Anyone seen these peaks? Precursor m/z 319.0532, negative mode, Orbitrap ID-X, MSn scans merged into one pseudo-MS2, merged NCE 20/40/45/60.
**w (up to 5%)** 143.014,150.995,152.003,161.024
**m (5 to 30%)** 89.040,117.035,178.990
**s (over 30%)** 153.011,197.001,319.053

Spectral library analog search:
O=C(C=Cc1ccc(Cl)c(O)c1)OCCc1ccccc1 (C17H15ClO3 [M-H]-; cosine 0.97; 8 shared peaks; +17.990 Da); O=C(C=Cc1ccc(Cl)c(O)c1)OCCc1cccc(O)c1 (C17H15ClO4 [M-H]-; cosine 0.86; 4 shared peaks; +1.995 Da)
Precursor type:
[M-H]-
Neutral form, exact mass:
320.0616
Formula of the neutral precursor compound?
C17H14ClFO3
Which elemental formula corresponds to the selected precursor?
C17H13ClFO3-
Name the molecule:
(E)-4-FLUOROPHENETHYL 3-(4-CHLORO-3-HYDROXYPHENYL)ACRYLATE
Which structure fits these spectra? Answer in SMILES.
O=C(C=Cc1ccc(Cl)c(O)c1)OCCc1ccc(F)cc1
